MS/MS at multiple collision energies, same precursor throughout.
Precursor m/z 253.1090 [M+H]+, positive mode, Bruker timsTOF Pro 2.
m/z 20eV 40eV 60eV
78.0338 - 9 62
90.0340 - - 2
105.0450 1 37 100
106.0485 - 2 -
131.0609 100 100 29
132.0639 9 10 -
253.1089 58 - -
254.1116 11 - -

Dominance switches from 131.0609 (C8H7N2+) to 105.0450 (C6H5N2+) across the collision energy range.
What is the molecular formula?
C14H12N4O
Structural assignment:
O=C(NCc1cn2ccccc2n1)c1ccncc1
